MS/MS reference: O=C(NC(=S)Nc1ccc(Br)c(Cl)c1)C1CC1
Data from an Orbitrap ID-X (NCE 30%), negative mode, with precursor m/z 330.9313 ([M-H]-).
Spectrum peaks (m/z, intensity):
41.9983	5
57.9755	21
84.0454	100
203.9222	16
228.9178	14
245.8794	12
271.9492	42
